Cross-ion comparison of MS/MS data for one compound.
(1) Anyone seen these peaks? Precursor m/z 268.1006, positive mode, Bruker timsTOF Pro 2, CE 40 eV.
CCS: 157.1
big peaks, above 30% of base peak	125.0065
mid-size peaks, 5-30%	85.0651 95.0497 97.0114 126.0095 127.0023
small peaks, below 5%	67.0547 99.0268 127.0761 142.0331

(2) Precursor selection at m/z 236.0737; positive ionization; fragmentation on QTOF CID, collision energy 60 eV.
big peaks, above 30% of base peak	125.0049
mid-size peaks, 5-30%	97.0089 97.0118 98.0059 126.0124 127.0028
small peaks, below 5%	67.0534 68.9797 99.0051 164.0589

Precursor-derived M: 267.0933 from 268.1006 as [M+H]+; 267.0926 from 236.0737 as [M+H-CH3OH]+.
Formula	C13H17NO3S
Fragments	from the [M+H]+ precursor, 125.0065 C6H5OS+, 97.0114 C5H5S+, 95.0497 C6H7O+, 85.0651 C5H9O+, 67.0547 C5H7+
Name	methyl 3-cyclopropyl-3-[(3-methylthiophen-2-yl)formamido]propanoate
Smiles	COC(=O)CC(NC(=O)c1sccc1C)C1CC1
